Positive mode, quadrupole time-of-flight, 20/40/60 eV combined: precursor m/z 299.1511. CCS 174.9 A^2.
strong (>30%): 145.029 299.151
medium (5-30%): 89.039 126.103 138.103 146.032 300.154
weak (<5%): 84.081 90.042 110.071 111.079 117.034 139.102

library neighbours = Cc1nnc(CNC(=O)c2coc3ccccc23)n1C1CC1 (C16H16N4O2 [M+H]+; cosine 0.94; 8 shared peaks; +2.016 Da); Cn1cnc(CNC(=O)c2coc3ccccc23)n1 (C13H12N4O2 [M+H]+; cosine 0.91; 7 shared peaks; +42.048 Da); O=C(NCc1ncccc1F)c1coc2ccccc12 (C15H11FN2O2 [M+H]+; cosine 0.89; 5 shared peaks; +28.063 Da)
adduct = [M+H]+
candidate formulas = C11H21F3N4S (-0.3 ppm), C9H18N10S (+0.5 ppm), C8H20ClFN8O (+1.9 ppm), C16H18N4O2 (+2.8 ppm); 28 CHNOPSFCl formulas within 10 ppm
formula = C16H18N4O2
smiles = CC(C)c1nnc(CNC(=O)c2coc3ccccc23)n1C
